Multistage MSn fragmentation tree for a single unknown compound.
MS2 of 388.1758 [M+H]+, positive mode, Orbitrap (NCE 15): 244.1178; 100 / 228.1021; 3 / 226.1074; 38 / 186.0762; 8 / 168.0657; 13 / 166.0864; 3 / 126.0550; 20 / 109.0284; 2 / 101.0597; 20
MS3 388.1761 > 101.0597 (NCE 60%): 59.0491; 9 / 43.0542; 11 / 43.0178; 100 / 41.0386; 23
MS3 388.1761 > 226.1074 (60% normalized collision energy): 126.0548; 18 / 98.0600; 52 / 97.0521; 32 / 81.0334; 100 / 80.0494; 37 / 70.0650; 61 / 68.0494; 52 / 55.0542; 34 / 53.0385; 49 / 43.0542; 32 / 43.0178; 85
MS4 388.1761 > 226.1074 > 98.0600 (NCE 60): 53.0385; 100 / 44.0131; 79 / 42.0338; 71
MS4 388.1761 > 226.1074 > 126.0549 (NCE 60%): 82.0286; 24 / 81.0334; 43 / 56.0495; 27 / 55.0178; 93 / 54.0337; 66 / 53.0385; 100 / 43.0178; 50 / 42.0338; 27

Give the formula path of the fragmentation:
C21H26NO6+ -(C16H17NO4)-> C5H9O2+
C21H26NO6+ -(C10H10O2)-> C11H16NO4+ -(C6H8O3)-> C5H8NO+
C21H26NO6+ -(C10H10O2)-> C11H16NO4+ -(C5H8O2)-> C6H8NO2+
{"formula": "C21H25NO6", "class": "Organoheterocyclic compounds / Pyranodioxins", "smiles": "CC(=O)NC1C(Oc2cccc3ccccc23)OC2COC(C)(C)OC2C1O"}
